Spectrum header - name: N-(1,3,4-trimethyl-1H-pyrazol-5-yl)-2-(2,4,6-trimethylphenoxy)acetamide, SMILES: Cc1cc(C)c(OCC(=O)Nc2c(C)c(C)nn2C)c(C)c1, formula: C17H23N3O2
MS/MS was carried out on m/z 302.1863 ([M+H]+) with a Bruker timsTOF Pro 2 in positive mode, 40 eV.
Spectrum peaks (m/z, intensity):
strong (>30%): 124.0876 [C6H10N3+] 125.0862 152.0824 [C7H10N3O+]
medium (5-30%): 83.0614 107.0611 [C6H7N2+] 109.0766 [C6H9N2+] 111.0558 126.1029 [C6H12N3+] 138.1033 [C7H12N3+] 166.0986 [C8H12N3O+]
weak (<5%): 95.0610 [C5H7N2+] 97.0765 [C5H9N2+] 119.0865 [C9H11+] 123.0925 149.0968 [C10H13O+]
CCS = 180.0
